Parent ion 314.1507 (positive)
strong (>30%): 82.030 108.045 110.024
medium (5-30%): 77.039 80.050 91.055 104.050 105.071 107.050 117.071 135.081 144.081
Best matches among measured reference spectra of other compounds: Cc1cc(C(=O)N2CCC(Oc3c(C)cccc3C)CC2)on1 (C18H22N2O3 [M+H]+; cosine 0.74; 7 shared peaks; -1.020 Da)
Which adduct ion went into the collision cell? [M+H]+
Top-ranked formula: C17H19N3O3
Which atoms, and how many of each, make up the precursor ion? C17H20N3O3+
Assigned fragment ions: 107.050 C7H7O+, 105.071 C8H9+, 91.055 C7H7+, 82.030 C4H4NO+, 77.039 C6H5+
Tentative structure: Cc1ncoc1-c1nnc(COc2ccc(C(C)(C)C)cc2)o1
MS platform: Bruker timsTOF Pro 2
CE: 60 eV
Collision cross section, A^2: 181.9
